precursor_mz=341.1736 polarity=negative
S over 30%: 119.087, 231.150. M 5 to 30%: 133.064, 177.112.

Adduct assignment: [M-H]-. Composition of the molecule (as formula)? C17H22N6O2. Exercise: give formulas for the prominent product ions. 231.150 C14H19N2O-; 133.064 C9H9O-; 119.087 C9H11-. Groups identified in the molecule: amide, benzene ring, piperazine. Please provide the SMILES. Cc1cc(C)c(C(=O)N2CCN(C(=O)Cn3cnnn3)CC2)c(C)c1. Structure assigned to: 2-(1H-1,2,3,4-tetrazol-1-yl)-1-[4-(2,4,6-trimethylbenzoyl)piperazin-1-yl]ethan-1-one. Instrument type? Bruker timsTOF Pro 2. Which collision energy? 40 eV. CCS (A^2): 190.8.
